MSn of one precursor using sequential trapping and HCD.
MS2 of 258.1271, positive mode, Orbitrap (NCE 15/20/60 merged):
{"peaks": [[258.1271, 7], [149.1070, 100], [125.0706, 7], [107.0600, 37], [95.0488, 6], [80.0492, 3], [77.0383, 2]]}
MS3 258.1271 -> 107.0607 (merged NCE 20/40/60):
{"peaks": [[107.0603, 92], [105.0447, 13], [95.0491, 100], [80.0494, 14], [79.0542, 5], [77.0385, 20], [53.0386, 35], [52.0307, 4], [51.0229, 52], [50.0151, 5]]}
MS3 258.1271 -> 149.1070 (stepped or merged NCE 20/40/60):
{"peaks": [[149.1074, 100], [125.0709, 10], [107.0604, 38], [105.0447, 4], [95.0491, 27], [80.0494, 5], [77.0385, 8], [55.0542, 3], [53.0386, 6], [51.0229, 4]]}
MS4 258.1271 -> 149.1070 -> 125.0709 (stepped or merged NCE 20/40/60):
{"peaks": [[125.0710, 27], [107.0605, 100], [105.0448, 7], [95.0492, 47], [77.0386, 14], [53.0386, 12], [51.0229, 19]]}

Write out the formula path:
C11H20N3O2S+ -(C5H13NO2S)-> C6H7N2+
C11H20N3O2S+ -(C2H7NO2S)-> C9H13N2+
ADDUCT	[M+H]+
FORMULA	C11H19N3O2S
SMILES	CCS(=O)(=O)NC(C)c1cc2n(n1)CCCC2
